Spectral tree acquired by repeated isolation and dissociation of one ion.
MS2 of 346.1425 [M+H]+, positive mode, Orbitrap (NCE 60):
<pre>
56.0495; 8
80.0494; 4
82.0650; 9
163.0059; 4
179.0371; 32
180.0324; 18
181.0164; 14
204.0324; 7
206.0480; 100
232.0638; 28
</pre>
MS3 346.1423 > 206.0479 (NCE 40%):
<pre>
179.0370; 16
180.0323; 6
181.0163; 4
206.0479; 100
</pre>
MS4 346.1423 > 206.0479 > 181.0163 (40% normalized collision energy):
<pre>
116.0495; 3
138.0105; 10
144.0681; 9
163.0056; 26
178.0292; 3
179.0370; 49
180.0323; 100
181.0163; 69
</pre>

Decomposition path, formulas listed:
C17H21ClN5O+ -(C7H12N2O)-> C10H9ClN3+
Chemical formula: C17H20ClN5O
What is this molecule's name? 2-[4-(6-chloro-1,8-naphthyridin-2-yl)piperazin-1-yl]-N-cyclopropylacetamide
Elucidated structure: O=C(CN1CCN(c2ccc3cc(Cl)cnc3n2)CC1)NC1CC1
